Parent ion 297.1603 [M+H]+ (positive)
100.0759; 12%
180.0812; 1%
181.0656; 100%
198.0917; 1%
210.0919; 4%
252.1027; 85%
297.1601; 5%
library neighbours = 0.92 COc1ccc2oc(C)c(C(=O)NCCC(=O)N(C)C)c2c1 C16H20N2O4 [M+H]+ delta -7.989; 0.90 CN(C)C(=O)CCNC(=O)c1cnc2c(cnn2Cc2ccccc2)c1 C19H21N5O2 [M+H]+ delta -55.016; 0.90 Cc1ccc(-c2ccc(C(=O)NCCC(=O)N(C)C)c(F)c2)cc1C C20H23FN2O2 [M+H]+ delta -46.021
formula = C18H20N2O2
fragments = 252.1027 C16H14NO2+; 210.0919 C14H12NO+; 181.0656 C13H9O+; 100.0759 C5H10NO+
smiles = CN(C)C(=O)CCNC(=O)c1ccc(-c2ccccc2)cc1
instrument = Bruker timsTOF Pro 2
collision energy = 20 eV
ccs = 178.2
